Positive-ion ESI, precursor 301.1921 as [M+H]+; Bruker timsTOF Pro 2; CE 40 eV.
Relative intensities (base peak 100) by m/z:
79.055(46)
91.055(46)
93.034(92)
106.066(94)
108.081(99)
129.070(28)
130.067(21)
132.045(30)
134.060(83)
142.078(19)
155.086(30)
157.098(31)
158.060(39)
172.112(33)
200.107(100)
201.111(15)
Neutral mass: 300.1838. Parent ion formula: C18H25N2O2+. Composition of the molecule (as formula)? C18H24N2O2. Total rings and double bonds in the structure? 8. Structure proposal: O=C(Nc1cccc(CN2CCC(O)CC2)c1)C1CC=CC1.
